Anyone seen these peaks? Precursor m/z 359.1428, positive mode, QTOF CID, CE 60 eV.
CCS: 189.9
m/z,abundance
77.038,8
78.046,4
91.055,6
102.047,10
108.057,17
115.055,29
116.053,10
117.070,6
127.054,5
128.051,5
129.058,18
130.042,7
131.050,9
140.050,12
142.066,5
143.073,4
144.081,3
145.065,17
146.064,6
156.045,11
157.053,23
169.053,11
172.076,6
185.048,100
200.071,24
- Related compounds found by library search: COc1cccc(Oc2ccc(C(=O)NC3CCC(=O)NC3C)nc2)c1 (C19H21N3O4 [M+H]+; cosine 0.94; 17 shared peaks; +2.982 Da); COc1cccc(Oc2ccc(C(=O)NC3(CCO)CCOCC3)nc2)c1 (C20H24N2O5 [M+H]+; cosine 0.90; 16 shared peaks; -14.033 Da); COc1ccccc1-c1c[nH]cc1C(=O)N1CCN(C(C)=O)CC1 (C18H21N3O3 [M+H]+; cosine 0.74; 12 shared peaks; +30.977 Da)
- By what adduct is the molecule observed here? [M+H]+
- Monoisotopic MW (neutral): 358.1351
- Possible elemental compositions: C13H21F3N2O6 (+1.0 ppm), C19H22N2O3S (+1.1 ppm), C14H26ClF2N2O2P (-9.3 ppm); 91 CHNOPSFCl formulas within 10 ppm
- What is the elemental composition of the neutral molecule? C19H22N2O3S
- Which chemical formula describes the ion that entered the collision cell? C19H23N2O3S+
- Predicted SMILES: COc1cccc(Oc2ccc(C(=O)N3CCC(SC)CC3)nc2)c1
